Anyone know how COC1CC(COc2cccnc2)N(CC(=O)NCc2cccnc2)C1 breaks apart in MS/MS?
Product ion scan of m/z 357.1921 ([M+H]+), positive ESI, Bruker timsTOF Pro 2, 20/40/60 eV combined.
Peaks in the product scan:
abundant, >30%	262.1557
less abundant, 5-30%	86.0601 92.0495 94.0652 97.0650 126.0918 137.0713 230.1292 357.1926
low abundance, <5%	67.0544 80.0494 93.0571 96.0810 109.0761 135.0562 142.0867 185.1081 221.1217
